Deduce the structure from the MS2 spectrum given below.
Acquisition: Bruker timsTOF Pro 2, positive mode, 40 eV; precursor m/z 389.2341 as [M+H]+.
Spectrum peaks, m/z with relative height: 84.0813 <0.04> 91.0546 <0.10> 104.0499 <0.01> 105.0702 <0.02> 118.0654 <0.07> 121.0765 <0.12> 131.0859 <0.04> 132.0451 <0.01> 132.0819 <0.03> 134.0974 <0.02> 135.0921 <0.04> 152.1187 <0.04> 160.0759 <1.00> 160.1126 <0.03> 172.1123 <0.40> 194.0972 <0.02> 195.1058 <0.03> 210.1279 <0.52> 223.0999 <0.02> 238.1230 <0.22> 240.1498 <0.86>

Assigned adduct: [M+H]+. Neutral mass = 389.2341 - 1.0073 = 388.2268 Da.
Entry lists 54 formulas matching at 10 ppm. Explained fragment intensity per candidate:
C24H28N4O +1.3 ppm, 99%
C21H29FN4O2 -1.6 ppm, 100%
C12H31F2N8O2P -1.9 ppm, 87%
C14H26F2N10O +2.3 ppm, 100%
C21H32N4OS -7.4 ppm, 99%
Candidate C24H28N4O preferred (+1.3 ppm, RDBE 13); candidates such as C21H29FN4O2 achieve the same coverage only with more heteroatom kinds.
Interpreting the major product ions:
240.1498 C15H18N3+, loss of C9H11NO
238.1230 C16H16NO+, loss of C8H13N3
210.1279 C15H16N+, loss of C9H13N3O
172.1123 C12H14N+, loss of C12H15N3O
160.0759 C10H10NO+, loss of C14H19N3
Explained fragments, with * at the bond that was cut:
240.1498 *C(c1ccccc1)N1CCC(n2cccn2)CC1
238.1230 *C(C(=O)Nc1cc(C)cc(C)c1)c1ccccc1
172.1123 *C1CCN(C(*)c2ccccc2)CC1
160.0759 *C(*)C(=O)Nc1cc(C)cc(C)c1
ID: Cc1cc(C)cc(NC(=O)C(c2ccccc2)N2CCC(n3cccn3)CC2)c1  FORMULA: C24H28N4O
Stereochemistry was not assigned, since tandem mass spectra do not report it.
